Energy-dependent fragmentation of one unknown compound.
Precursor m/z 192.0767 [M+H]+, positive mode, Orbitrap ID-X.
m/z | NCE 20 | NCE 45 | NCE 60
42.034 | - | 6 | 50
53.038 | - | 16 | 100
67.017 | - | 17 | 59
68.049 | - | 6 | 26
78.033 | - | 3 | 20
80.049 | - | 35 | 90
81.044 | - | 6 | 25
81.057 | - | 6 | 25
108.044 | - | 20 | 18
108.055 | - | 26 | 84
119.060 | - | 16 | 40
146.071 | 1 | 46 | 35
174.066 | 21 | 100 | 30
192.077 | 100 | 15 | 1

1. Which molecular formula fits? C9H9N3O2
2. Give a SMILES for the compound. Cc1nc2ccnn2c(C)c1C(=O)O
